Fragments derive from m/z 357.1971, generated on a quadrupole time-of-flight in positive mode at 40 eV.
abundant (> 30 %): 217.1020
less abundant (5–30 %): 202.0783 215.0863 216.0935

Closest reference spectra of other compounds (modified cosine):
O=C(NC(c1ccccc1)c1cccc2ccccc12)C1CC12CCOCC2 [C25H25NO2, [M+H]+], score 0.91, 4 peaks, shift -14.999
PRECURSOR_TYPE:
[M+H]+
What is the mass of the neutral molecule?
356.1889
Based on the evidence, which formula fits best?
C24H24N2O
Write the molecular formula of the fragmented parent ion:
C24H25N2O+
Fragment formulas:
217.1020 C17H13+, 216.0935 C17H12+, 215.0863 C17H11+
Any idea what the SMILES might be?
O=C(NC(c1ccccc1)c1cccc2ccccc12)C1CC12CCNC2
Structure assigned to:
N-[(naphthalen-1-yl)(phenyl)methyl]-5-azaspiro[2.4]heptane-1-carboxamide
